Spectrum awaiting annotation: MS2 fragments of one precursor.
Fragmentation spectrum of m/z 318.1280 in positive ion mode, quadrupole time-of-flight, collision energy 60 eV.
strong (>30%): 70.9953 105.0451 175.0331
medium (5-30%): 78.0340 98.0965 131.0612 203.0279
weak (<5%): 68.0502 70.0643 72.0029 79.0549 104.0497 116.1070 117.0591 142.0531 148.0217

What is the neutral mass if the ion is [M+H]+? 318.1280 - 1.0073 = 317.1207 Da.
Accurate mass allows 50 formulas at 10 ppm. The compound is C16H19N3O2S (+2.9 ppm, 9 rings plus double bonds).
Candidate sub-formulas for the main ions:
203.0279 C10H7N2OS+, loss of C6H13NO
175.0331 C9H7N2S+, loss of C7H13NO2
98.0965 C6H12N+, loss of C10H8N2O2S
78.0340 C5H4N+, loss of C11H16N2O2S
Bond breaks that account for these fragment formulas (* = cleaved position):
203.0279 *C(=O)Cc1csc(-c2ccccn2)n1
175.0331 *Cc1csc(-c2ccccn2)n1
78.0340 *c1ccccn1
Structure: CC1CN(C(=O)Cc2csc(-c3ccccn3)n2)CC(C)O1 (C16H19N3O2S).
